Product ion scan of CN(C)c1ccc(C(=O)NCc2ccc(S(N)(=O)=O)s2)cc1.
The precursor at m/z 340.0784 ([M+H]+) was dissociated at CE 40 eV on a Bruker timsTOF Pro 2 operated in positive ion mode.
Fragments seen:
≤ 5 %	122.097 163.088 164.095
5–30 %	113.006 120.082 134.061 147.092 175.984
> 30 %	112.022 148.076
CCS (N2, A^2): 186.3
